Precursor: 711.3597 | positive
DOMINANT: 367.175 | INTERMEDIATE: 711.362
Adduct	[2M+Na]+
Formula	C18H24N4O3
Instrument	Bruker timsTOF Pro 2
Collision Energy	20 eV
Ccs	277.5
